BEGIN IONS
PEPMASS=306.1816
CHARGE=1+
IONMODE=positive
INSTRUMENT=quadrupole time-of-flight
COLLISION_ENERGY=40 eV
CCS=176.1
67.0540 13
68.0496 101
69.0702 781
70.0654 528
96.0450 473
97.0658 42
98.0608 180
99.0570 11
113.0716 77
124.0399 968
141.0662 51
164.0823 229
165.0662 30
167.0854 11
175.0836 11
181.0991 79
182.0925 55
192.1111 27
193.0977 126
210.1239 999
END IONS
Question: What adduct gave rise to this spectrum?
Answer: [M+H]+
Question: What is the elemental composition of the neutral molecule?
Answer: C16H23N3O3
Question: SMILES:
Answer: Cc1nc(C)c(C(=O)NC2CCN(C(=O)C3CCCC3)C2)o1
